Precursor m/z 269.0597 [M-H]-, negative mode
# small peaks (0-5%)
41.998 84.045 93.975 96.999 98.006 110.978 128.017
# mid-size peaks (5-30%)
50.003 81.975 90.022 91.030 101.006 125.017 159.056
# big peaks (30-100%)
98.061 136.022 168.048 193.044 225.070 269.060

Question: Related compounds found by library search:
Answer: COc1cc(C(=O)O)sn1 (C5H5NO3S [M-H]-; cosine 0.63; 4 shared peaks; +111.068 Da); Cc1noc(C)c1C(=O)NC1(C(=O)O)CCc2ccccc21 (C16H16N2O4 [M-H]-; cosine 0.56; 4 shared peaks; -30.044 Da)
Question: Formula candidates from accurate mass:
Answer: C9H16FO6P (+0.5 ppm), C12H7FN6O (+1.6 ppm), C11H14N2O4S (-1.7 ppm), C11H17ClF2OS (+4.8 ppm); 19 CHNOPSFCl formulas within 5 ppm
Question: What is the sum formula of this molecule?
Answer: C11H14N2O4S
Question: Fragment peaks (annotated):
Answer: 225.070 C10H13N2O2S-; 193.044 C9H9N2OS-; 125.017 C5H5N2S-; 110.978 C4HNOS-; 98.061 C5H8NO-; 84.045 C4H6NO-; 81.975 C3NS-; 50.003 C3N-
Question: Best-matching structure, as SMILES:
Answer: C1CC1(C(=O)O)C(=O)N(C)Cc1csnc1OC
Question: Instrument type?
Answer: Orbitrap ID-X
Question: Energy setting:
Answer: stepped or merged NCE 15/20/60
